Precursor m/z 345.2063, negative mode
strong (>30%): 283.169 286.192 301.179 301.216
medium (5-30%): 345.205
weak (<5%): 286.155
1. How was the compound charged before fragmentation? [M-H]-
2. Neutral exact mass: 346.2144
3. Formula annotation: C21H30O4
4. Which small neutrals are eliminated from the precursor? CO2 (carbon dioxide) to 301.216
5. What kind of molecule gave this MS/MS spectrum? Lipids and lipid-like molecules > Prenol lipids > Diterpenoids
6. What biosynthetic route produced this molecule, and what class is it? Terpenoids; Diterpenoids
7. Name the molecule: 12-O-Methylcarnosic acid
8. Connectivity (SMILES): COc1c(C(C)C)cc2c(c1O)C1(C(=O)O)CCCC(C)(C)C1CC2
9. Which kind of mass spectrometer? Orbitrap ID-X
10. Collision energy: 30% (normalized)
